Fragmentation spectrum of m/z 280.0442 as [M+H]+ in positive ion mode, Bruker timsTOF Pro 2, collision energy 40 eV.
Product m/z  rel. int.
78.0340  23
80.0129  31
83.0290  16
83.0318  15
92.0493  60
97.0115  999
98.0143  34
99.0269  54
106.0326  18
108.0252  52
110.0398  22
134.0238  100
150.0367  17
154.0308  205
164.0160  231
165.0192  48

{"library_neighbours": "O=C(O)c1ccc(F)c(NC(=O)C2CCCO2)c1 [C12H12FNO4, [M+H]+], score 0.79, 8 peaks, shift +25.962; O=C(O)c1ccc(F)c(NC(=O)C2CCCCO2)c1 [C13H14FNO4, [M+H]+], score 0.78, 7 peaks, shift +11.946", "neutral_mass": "279.0365", "formula": "C13H10FNO3S", "rdbe": "9", "smiles": "O=C(Cc1ccsc1)Nc1ccc(F)c(C(=O)O)c1"}
